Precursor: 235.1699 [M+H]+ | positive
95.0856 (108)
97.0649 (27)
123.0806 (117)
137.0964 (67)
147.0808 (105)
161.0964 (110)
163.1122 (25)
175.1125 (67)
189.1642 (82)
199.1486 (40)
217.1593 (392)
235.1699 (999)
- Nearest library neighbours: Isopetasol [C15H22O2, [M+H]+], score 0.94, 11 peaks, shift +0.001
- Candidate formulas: C8H22N6S (-0.2 ppm), C12H23FO3 (-2.1 ppm), C15H22O2 (+2.7 ppm)
- Proposed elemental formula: C15H22O2
- Give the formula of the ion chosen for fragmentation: C15H23O2+
- Major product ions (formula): 217.1593 C15H21O+; 189.1642 C14H21+; 175.1125 C12H15O+; 161.0964 C11H13O+; 147.0808 C10H11O+; 137.0964 C9H13O+; 123.0806 C8H11O+; 95.0856 C7H11+
- So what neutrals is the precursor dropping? H2O (water) to 217.1593, CH2O2 (formic acid (or H2O + CO)) to 189.1642
- Which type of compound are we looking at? Prenol lipids / Sesquiterpenoids
- SMILES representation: CC1CCC2C(C(=O)O)=CC3CC(C)(C)CC132
- Instrument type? Orbitrap ID-X
- Collision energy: 20% (normalized)
